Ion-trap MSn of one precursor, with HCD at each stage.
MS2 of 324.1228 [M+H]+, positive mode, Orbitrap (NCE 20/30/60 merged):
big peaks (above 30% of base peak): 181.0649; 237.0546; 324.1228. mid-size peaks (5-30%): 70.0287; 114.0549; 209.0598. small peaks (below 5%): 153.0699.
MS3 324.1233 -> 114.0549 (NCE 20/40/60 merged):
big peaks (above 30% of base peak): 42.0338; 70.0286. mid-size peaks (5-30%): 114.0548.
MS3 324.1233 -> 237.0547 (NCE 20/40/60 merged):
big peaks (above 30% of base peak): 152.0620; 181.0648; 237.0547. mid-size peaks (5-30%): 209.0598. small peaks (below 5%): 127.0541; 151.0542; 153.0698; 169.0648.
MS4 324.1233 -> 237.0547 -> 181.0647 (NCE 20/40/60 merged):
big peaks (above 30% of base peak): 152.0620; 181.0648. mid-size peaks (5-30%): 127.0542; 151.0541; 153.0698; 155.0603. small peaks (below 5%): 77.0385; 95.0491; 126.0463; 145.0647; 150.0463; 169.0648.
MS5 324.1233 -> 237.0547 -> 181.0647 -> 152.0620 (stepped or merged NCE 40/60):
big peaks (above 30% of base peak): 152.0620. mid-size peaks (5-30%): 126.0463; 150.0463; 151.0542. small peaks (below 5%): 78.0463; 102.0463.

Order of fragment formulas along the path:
C19H18NO4+ -(C14H10O2)-> C5H8NO2+
C19H18NO4+ -(C4H9NO)-> C15H9O3+ -(C2O2)-> C13H9O+ -(CHO)-> C12H8+
{"formula": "C19H17NO4", "smiles": "C1CN(C(=O)c2c(-c3ccccc3)oc3ccc(O)cc23)CCO1"}
